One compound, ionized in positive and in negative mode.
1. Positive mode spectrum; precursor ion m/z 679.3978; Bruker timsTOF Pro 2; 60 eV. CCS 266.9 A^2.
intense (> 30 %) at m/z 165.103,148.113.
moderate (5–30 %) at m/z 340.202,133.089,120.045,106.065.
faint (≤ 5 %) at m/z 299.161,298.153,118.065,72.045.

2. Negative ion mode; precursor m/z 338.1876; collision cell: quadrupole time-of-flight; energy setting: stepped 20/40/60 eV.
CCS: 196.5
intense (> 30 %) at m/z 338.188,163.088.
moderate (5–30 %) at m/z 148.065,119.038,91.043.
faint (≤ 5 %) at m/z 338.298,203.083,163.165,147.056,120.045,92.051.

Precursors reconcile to 339.1953 from 679.3978 as [2M+H]+, 339.1949 from 338.1876 as [M-H]-.
{"formula": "C20H25N3O2", "fragments": "from the [M-H]- precursor, 163.088 C9H11N2O-; 148.065 C8H8N2O-; 147.056 C8H7N2O-; 119.038 C7H5NO-; 91.043 C6H5N-", "smiles": "CC(C)c1ccccc1NCC(=O)Nc1ccc(C(=O)N(C)C)cc1"}
